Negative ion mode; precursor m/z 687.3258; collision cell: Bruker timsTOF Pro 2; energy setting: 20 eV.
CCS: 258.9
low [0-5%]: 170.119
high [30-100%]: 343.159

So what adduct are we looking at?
[2M-H]-
Molecular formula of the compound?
C15H22F2N4O3
Structural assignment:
CC(NC(=O)Nc1cnn(C)c1C(F)F)C1CC(C(=O)O)C1(C)C
